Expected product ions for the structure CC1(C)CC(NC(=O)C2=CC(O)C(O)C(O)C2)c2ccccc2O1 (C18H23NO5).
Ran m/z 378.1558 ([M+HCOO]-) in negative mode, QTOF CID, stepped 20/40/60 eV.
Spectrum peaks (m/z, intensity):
81.0342/0.04
93.0347/0.08
111.0453/0.27
118.0299/0.09
120.0460/0.11
146.0249/0.23
174.0926/0.15
202.0513/0.02
240.0674/0.03
258.0775/0.03
258.1135/0.18
286.1447/0.13
288.1243/0.05
296.1291/0.45
314.1395/0.90
332.1502/1.00
378.1548/0.07
